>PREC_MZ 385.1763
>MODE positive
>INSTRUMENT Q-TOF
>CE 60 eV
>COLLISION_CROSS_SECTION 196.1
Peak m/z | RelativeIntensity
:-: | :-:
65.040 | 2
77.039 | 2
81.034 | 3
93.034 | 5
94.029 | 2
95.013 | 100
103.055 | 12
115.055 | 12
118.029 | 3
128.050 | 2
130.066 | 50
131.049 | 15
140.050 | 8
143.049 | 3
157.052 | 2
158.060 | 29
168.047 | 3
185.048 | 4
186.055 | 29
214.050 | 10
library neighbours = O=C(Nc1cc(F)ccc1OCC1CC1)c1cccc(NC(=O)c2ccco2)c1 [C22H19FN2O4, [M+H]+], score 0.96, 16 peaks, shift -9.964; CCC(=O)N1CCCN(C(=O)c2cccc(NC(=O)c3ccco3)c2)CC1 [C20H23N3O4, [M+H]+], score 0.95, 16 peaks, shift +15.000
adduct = [M+H]+
candidate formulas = C21H30ClFOS (+0.1 ppm), C21H24N2O5 (+1.3 ppm), C11H26Cl2N10O (+5.8 ppm), C18H26ClFN4O2 (-9.9 ppm); 96 CHNOPSFCl formulas within 10 ppm
formula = C21H24N2O5
smiles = COC(=O)C1CCN(C(=O)c2cccc(NC(=O)c3ccco3)c2)C1C(C)C
